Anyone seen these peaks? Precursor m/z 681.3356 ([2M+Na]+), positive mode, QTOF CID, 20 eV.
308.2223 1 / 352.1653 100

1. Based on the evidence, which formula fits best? C18H23N3O3
